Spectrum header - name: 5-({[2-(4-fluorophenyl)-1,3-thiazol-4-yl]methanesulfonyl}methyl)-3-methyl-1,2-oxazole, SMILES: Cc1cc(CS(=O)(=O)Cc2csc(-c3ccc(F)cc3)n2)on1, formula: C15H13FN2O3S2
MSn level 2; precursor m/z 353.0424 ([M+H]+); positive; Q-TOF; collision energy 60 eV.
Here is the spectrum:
122.0406	100
70.9959	46
193.0364	44
95.0295	7	C6H4F+
192.0286	6	C10H7FNS+
165.0174	3
CCS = 171.0
